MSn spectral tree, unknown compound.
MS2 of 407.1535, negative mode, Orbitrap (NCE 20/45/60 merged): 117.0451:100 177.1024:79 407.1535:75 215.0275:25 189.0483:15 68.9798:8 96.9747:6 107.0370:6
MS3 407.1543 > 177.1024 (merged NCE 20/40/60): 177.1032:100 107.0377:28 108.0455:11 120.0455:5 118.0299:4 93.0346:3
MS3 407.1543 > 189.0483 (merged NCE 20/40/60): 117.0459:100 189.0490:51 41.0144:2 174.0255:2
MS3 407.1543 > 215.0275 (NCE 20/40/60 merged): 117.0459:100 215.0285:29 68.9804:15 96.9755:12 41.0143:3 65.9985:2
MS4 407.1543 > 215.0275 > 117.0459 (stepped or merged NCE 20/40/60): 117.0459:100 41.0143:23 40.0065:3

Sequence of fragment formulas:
C22H23N4O2S- -(C12H10N2OS)-> C10H13N2O-
C22H23N4O2S- -(C12H14N2O2)-> C10H9N2S-
C22H23N4O2S- -(C11H16N2O)-> C11H7N2OS-
Q: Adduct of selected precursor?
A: [M-H]-
Q: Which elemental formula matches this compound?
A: C22H24N4O2S
Q: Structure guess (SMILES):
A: COc1ccccc1N1CCN(C(=O)Cc2csc(Nc3ccccc3)n2)CC1
